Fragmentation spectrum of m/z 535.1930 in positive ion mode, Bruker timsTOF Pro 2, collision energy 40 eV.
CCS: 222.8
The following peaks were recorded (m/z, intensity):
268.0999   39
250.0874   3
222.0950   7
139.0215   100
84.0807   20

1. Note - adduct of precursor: [2M+H]+
2. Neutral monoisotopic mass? 267.0929
3. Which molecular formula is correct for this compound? C13H17NO3S
4. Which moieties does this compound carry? carboxylic acid, amide, piperidine, thiophene
5. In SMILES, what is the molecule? Cc1cc(C(=O)N2CCCCC2C(=O)O)sc1C
6. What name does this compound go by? 1-(4,5-dimethylthiophene-2-carbonyl)piperidine-2-carboxylic acid
